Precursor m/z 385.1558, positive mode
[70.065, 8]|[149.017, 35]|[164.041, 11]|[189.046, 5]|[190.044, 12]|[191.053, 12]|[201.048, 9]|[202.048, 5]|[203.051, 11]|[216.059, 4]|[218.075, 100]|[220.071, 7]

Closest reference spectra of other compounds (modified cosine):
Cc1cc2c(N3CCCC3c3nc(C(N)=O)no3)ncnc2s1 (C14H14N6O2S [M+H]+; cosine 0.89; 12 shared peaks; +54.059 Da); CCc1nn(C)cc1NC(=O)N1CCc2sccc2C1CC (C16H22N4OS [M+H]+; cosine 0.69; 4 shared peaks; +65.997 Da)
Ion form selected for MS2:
[M+H]+
Mass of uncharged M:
384.1481
Anyone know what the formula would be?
C17H20N8OS
Assigned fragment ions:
218.075 C11H12N3S+, 190.044 C9H8N3S+, 149.017 C7H5N2S+
Which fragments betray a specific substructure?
70.065 = pyrrolinium (proline/pyrrolidine immonium)
Structure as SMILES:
n1nc(C2CCN(C(=O)C3CCCN3c3ncnc4sc(C)cc34)C2)n[nH]1
MS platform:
Bruker timsTOF Pro 2
Energy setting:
60 eV
Collision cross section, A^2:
187.4
